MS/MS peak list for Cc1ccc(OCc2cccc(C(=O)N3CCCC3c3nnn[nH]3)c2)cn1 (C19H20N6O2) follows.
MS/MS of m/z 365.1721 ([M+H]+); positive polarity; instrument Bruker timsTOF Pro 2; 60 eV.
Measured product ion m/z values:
intense | 118.0423 90.0468 89.0392
faint | 226.0866 199.0999 198.0920 183.0700 128.0624 110.0605 104.0506
